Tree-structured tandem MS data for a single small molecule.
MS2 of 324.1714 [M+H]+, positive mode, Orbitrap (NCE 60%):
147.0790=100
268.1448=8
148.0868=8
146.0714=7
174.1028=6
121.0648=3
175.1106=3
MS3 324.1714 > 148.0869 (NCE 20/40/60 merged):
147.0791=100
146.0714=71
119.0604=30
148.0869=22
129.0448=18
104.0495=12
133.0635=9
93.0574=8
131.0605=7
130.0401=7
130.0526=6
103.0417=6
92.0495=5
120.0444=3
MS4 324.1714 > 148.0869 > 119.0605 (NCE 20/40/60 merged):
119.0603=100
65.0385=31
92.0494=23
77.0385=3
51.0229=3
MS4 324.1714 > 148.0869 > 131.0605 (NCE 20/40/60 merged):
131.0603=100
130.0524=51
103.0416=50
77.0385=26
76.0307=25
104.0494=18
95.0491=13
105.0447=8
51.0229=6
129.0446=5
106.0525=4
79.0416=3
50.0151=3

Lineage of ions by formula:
C19H22N3O2+ -(C11H12O2)-> C8H10N3+ -(CH3N)-> C7H7N2+
C19H22N3O2+ -(C11H12O2)-> C8H10N3+ -(H3N)-> C8H7N2+
Formula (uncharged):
C19H21N3O2
Which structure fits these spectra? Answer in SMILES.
c1(=NC(=O)CC)n(C)c2ccccc2n1CCOc1ccccc1
